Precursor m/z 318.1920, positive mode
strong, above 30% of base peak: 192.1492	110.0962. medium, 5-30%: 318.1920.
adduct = [M+H]+
neutral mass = 317.1852
formula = C16H23N5O2
rdbe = 8
smiles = COc1cnc(OC2CCN(CCn3cc(C)cn3)CC2)nc1
instrument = Orbitrap ID-X
collision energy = NCE 20%
